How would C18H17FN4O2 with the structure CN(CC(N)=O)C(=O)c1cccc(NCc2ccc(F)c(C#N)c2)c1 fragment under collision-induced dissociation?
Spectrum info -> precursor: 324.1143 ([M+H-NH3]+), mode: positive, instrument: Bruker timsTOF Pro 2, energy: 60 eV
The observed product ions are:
peak 107.030 I=11, peak 134.041 I=100, peak 184.055 I=3, peak 208.057 I=5, peak 210.059 I=3, peak 223.068 I=3
Ion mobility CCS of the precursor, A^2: 175.7
